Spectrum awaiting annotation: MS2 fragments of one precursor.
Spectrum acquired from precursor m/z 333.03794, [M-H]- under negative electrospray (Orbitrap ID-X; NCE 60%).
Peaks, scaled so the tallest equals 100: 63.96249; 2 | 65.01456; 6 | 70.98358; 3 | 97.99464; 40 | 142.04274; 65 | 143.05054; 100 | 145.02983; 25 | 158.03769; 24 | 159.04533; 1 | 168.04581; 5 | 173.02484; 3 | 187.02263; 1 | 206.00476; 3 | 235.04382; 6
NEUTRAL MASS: 334.0446
FORMULA: C15H14N2O3S2
SMILES: CCOc1ccc(S(=O)(=O)Nc2nccs2)c2ccccc12
